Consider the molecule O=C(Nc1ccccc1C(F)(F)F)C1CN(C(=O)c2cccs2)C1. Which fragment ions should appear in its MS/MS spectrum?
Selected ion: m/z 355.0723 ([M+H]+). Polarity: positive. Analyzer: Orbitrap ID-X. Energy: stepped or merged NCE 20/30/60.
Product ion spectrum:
110.9896 ... 1000 = C5H3OS+
355.0719 ... 156 = C16H14F3N2O2S+
174.0525 ... 82 = C8H7F3N+
194.0270 ... 52 = C9H8NO2S+
196.0567 ... 51 = C10H8F2NO+
228.0630 ... 49 = C11H9F3NO+
182.0270 ... 48 = C8H8NO2S+
55.0177 ... 39 = C3H3O+
140.0164 ... 32 = C6H6NOS+
154.0460 ... 32 = C8H6F2N+
198.0524 ... 31 = C10H7F3N+
176.0506 ... 30 = C10H7FNO+
216.0631 ... 28 = C10H9F3NO+
246.0735 ... 23
110.0059 ... 22 = C5H4NS+
